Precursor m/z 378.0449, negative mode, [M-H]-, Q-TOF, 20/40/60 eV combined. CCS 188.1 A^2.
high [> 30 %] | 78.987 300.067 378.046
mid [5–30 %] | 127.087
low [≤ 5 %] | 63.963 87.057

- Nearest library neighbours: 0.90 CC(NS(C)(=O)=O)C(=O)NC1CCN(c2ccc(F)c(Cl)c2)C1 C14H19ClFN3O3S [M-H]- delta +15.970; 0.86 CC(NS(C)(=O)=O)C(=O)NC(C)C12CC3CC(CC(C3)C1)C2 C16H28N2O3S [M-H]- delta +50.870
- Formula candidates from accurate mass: C14H19Cl2N3O3S (-0.6 ppm), C10H18ClNO12 (+1.1 ppm), C12H15ClFN5O4S (+1.2 ppm), C14H14N5O4PS (+4.7 ppm), C11H10N9O5P (-5.5 ppm); 157 CHNOPSFCl formulas within 10 ppm
- Formula: C14H19Cl2N3O3S
- Annotate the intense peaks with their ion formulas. 300.067 C13H16Cl2N3O-; 127.087 C6H11N2O-; 87.057 C3H7N2O-; 78.987 CH3O2S-; 63.963 O2S-
- Moieties: amide; aniline nitrogen; sulfonamide; benzene ring; pyrrolidine; aryl chloride
- Translate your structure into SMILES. CN(CC(=O)NC1CCN(c2ccc(Cl)cc2Cl)C1)S(C)(=O)=O
